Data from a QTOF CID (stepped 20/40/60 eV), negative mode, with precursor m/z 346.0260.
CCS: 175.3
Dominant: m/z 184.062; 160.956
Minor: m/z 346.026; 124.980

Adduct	[M-H]-
Candidate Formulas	C14H15Cl2NO5 (+1.6 ppm), C8H15ClF4NO5P (+5.8 ppm), C21H5F4N (-7.3 ppm), C18H15Cl2NS (+8.8 ppm); 112 CHNOPSFCl formulas within 10 ppm
Formula	C14H15Cl2NO5
Fragments	184.062 C8H10NO4-; 160.956 C6H3Cl2O-
Smiles	O=C(O)C1CN(C(=O)CCOc2cccc(Cl)c2Cl)CCO1
Name	4-[3-(2,3-dichlorophenoxy)propanoyl]morpholine-2-carboxylic acid
